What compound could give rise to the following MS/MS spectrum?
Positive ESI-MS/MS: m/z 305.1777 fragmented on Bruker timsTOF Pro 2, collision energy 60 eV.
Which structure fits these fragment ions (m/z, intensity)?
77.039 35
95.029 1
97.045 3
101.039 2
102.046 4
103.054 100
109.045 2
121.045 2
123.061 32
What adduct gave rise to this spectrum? [M+H]+. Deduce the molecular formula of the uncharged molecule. C16H21FN4O. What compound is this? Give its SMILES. CN(C)c1noc(CN(CCc2cccc(F)c2)C2CC2)n1.
